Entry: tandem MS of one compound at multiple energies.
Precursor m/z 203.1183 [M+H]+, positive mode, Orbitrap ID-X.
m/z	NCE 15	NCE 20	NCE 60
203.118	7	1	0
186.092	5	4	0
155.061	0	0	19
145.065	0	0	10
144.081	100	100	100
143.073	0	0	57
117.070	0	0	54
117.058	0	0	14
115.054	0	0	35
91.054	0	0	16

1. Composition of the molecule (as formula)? C12H14N2O
2. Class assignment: Indoles and derivatives / Indoles
3. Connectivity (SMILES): CC(=O)NCCc1c[nH]c2ccccc12
4. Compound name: N-Acetyltryptamine
5. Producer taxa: Streptomyces xanthophaeus, Streptomyces djakartensis
